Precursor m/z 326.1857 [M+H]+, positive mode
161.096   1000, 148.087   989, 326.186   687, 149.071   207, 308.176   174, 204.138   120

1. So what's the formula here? C19H23N3O2
2. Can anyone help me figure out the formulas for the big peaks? 308.176 C19H22N3O+, 204.138 C13H18NO+, 161.096 C11H13O+, 149.071 C8H9N2O+, 148.087 C8H10N3+
3. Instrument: Orbitrap ID-X
4. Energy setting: 20% (normalized)
